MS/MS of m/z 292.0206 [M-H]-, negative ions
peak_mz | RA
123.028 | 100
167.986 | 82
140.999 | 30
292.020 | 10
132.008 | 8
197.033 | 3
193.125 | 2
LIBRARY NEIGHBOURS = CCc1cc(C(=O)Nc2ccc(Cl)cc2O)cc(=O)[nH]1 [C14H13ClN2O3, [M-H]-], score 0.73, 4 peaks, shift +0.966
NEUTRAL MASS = 293.0277
FORMULA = C14H12ClNO2S
FRAGMENTS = 197.033 C12H7NS-, 167.986 C7H3ClNO2-, 132.008 C7H2NO2-, 123.028 C7H7S-
RDBE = 9
SMILES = O=C(Nc1ccc(O)c(Cl)c1)c1cc2c(s1)CCC2
INSTRUMENT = Bruker timsTOF Pro 2
COLLISION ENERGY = 40 eV
CCS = 169.8
